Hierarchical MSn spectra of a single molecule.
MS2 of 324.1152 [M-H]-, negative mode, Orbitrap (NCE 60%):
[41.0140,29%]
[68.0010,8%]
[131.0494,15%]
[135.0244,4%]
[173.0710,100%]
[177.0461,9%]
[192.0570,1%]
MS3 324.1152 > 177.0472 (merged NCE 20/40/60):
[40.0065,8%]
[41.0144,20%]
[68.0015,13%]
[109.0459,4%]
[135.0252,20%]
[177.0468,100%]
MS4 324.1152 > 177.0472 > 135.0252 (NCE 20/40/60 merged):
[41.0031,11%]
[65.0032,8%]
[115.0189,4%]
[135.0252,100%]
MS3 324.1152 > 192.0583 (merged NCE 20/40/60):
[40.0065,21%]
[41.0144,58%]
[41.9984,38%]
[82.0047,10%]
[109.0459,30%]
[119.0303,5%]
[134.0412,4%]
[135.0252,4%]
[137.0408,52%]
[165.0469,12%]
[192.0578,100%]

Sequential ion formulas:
C18H15FN3O2- -(C9H9NO)-> C9H6FN2O- -(CH2N2)-> C8H4FO-
C18H15FN3O2- -(C9H8O)-> C9H7FN3O-
1. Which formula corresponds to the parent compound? C18H16FN3O2
2. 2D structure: Cc1ccc(CC(=O)Nc2nnc(Cc3ccc(F)cc3)o2)cc1
